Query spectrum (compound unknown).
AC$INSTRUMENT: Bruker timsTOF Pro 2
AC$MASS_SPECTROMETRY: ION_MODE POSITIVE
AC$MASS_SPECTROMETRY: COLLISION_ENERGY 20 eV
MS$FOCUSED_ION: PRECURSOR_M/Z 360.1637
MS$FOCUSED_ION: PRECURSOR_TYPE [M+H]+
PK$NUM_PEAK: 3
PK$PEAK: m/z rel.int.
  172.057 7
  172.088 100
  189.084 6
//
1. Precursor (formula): C18H20F2N5O+
2. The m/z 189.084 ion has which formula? C8H11F2N2O+
3. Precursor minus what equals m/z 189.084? C10H9N3
4. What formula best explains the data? C18H19F2N5O
5. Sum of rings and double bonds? 11
6. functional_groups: secondary amine; benzene ring; pyridine
7. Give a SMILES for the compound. C(NC(C)c1ccc(-n2cncn2)cc1)c1cccnc1OCC(F)F
